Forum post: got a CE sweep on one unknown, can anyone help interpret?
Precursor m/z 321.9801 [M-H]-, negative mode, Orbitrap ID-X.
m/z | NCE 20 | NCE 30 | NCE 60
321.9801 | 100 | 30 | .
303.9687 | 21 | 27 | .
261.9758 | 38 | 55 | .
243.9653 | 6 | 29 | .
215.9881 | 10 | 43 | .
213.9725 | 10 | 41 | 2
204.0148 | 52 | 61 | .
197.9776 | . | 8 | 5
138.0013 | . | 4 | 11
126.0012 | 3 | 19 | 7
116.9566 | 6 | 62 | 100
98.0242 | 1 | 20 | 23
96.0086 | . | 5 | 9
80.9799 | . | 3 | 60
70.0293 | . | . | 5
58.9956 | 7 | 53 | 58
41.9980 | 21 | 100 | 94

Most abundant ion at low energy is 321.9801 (C11H13ClNO2S3-); at high energy it is 116.9566 (C4H2ClS-).
- Which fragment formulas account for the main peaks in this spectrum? 303.9687 C11H11ClNOS3-; 261.9758 C9H9ClNO2S2-; 243.9653 C9H7ClNOS2-; 215.9881 C8H7ClNO2S-; 213.9725 C8H5ClNO2S-; 204.0148 C7H10NO2S2-; 138.0013 C6H4NOS-; 126.0012 C5H4NOS-
- Composition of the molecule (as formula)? C11H14ClNO2S3
- Which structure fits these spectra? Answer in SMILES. C(NC(=O)c1ccc(Cl)s1)C1(O)CSCCSC1
